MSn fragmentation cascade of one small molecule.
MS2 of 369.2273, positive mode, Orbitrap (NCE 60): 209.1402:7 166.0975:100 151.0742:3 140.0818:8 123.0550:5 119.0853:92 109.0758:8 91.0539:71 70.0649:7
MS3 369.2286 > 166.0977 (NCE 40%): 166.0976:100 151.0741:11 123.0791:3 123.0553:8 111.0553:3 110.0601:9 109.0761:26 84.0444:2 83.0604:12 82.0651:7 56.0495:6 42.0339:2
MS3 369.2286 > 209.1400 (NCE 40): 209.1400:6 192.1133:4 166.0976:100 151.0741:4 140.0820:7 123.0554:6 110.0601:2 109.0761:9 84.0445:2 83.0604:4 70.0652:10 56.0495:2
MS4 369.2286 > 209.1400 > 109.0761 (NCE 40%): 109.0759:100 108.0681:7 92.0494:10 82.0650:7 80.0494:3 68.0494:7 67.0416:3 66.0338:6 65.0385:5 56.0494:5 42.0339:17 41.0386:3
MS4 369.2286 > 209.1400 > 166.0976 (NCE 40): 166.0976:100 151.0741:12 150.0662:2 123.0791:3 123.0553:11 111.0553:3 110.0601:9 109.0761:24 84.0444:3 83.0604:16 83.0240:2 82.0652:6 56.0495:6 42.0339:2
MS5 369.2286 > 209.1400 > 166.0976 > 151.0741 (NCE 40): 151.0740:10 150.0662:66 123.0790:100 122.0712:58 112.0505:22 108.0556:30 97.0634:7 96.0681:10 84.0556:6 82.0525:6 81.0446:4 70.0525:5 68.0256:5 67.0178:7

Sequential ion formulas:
C21H29N4O2+ -(C13H17NO)-> C8H12N3O+
C21H29N4O2+ -(C11H12O)-> C10H17N4O+ -(C4H8N2O)-> C6H9N2+
C21H29N4O2+ -(C11H12O)-> C10H17N4O+ -(C2H5N)-> C8H12N3O+ -(CH3)-> C7H9N3O+
1. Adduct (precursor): [M+H]+
2. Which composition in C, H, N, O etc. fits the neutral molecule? C21H28N4O2
3. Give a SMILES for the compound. C(=O)(CC(C)(C)c1ccccc1)N1CCN(c2nc(C)cc(OC)n2)CC1
